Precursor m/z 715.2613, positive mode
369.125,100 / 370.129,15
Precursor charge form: [2M+Na]+. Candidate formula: C18H22N2O3S. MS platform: Bruker timsTOF Pro 2. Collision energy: 20 eV. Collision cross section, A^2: 282.0.
